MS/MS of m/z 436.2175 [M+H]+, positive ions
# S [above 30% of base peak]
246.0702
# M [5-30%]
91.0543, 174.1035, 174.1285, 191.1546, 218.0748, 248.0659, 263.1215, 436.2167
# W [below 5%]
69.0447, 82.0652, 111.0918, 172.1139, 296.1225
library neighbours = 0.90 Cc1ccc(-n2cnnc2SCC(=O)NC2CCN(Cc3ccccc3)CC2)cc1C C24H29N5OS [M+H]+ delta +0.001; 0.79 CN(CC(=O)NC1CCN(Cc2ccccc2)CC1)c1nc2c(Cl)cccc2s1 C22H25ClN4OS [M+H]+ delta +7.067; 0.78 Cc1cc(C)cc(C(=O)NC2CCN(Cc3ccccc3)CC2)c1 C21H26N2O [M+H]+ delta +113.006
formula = C24H29N5OS
name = N-(1-benzylpiperidin-4-yl)-2-{[5-methyl-4-(4-methylphenyl)-4H-1,2,4-triazol-3-yl]sulfanyl}acetamide
smiles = Cc1ccc(-n2c(C)nnc2SCC(=O)NC2CCN(Cc3ccccc3)CC2)cc1
instrument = Bruker timsTOF Pro 2
collision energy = 40 eV
ccs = 206.5
